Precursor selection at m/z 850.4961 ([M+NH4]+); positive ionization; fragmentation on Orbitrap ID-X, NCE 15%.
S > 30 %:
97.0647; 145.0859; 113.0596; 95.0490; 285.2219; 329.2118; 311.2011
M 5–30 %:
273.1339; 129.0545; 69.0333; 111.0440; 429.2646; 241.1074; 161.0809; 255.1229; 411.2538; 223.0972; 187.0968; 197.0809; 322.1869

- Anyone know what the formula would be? C45H68O14
- Any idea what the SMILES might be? C1(OC(=O)C(C)=CC)C2C3(C)CCC(OC4CC(OC)C(OC5OC(C)C(O)C(OC)C5O)C(C)O4)CC3CCC23OC32CCC(C(C)=O)C2(C)C1OC(=O)C(C)=CC
- Best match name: Marsdenoside B
- Has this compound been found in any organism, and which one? Marsdenia tenacissima
